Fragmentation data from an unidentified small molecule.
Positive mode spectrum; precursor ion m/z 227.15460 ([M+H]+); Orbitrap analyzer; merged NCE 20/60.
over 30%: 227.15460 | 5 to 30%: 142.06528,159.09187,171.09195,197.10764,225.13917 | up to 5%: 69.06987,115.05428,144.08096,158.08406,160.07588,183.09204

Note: [M+H]+ assumed; M = 227.15460 - 1.0073 = 226.1473 Da.
Neutral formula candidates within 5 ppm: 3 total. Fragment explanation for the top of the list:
C15H18N2 +1.4 ppm, 93%
C5H16F2N8 +3.2 ppm, 44%
C12H19FN2O -3.6 ppm, 1%
The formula C15H18N2 best accounts for the observed fragments, at +1.4 ppm and RDBE 8.
So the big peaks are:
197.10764 C13H13N2+, loss of C2H6
183.09204 C12H11N2+, loss of C3H8
171.09195 C11H11N2+, loss of C4H8
159.09187 C10H11N2+, loss of C5H8
142.06528 C10H8N+, loss of piperidine (C5H11N)
Each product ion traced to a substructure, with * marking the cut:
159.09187 *N(*)c1cc(C)c2ccccc2n1
142.06528 *c1cc(C)c2ccccc2n1
Confirmed: Cc1cc(N2CCCCC2)nc2ccccc12 (C15H18N2).
